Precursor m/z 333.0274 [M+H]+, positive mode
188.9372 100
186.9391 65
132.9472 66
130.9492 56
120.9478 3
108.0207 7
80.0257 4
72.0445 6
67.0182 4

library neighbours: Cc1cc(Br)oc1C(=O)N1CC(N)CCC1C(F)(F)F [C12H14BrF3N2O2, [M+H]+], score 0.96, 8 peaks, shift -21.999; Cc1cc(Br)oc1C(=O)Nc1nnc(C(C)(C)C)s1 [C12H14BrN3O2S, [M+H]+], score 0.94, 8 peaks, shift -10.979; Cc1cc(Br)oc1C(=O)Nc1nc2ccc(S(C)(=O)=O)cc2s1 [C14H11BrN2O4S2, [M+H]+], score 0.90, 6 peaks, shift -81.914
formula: C12H17BrN2O2S
fragments: 80.0257 C5H4O+, 72.0445 C3H6NO+, 67.0182 C4H3O+
groups: amide, tertiary amine, morpholine, thiophene, aryl bromide
smiles: c1(C(=O)NC(C)CN2CCOCC2)csc(Br)c1
instrument: Bruker timsTOF Pro 2
collision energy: 60 eV
ccs: 163.4
